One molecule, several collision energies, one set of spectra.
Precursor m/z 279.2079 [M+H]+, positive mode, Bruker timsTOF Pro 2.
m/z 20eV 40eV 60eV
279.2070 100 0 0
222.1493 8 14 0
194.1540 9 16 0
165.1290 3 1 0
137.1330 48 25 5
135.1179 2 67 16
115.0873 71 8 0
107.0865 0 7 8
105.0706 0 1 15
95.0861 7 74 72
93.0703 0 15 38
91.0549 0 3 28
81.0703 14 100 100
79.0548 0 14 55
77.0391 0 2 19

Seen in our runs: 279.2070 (C16H27N2O2+) tops the low-energy scan, 81.0703 (C6H9+) tops the high-energy scan.
FORMULA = C16H26N2O2
SMILES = CCN1CN(C(=O)C2CCC3CCCCC3C2)CC1=O
